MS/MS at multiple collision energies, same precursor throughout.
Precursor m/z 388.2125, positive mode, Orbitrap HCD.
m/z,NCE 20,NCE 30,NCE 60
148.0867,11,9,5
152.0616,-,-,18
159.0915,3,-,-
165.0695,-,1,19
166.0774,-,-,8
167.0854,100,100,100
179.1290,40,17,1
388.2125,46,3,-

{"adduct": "[M+H]+", "fragments": "179.1290 C9H15N4+; 167.0854 C13H11+; 165.0695 C13H9+; 148.0867 C8H10N3+", "formula": "C23H25N5O", "smiles": "Cc1ccc(N2CC(N(C)C(=O)NC(c3ccccc3)c3ccccc3)C2)nn1"}
